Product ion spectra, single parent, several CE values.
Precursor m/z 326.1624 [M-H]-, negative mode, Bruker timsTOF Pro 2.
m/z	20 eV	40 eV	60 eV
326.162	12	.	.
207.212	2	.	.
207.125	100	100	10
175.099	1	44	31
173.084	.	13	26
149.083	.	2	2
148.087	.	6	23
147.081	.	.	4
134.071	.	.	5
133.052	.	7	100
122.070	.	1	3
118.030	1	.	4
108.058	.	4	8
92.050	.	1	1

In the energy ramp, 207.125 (C10H15N4O-) starts as the base peak and 133.052 (C6H5N4-) ends as it.
Suggest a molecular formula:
C17H21N5O2
Translate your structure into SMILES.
COC1CC(c2nc(C3CC3)n[nH]2)N(C(=O)Cc2cccnc2)C1
